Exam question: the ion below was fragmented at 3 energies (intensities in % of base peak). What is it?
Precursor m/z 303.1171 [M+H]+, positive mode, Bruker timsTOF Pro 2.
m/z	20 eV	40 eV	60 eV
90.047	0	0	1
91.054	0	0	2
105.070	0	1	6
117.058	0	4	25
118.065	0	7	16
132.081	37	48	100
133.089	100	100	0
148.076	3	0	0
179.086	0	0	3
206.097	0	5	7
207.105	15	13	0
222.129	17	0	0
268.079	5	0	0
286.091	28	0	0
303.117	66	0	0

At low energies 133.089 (C9H11N+) dominates the spectrum; 132.081 (C9H10N+) does so at high energies.
Fragments	286.091 C16H16NO2S+; 222.129 C16H16N+; 207.105 C15H13N+; 133.089 C9H11N+; 132.081 C9H10N+; 118.065 C8H8N+; 117.058 C8H7N+
Formula	C16H18N2O2S
Smiles	C1CN(Cc2ccccc2S(N)(=O)=O)c2c(C)cccc21
